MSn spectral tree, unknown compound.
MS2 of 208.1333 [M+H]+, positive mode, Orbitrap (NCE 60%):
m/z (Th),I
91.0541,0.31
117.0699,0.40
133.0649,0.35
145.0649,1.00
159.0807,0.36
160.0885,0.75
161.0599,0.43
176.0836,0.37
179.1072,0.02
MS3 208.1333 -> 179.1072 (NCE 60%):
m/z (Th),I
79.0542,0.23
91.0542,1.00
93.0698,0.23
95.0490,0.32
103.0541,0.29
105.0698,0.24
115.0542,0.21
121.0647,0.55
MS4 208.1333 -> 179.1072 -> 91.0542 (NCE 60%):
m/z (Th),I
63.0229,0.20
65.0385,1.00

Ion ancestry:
C12H18NO2+ -(CH3N)-> C11H15O2+ -(C4H8O2)-> C7H7+
formula	C12H17NO2
class	Tetrahydroisoquinolines
smiles	COc1cc2c(cc1OC)C(C)NCC2
name	Salsolidine
